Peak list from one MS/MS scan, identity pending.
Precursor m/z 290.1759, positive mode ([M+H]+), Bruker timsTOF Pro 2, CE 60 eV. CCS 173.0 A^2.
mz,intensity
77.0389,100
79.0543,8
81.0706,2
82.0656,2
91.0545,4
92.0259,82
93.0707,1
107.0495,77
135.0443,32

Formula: C17H23NO3
Anyone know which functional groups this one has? amide, methoxy, benzene ring, piperidine
SMILES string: COc1cccc(C(=O)N2CCC(C3CCOC3)CC2)c1
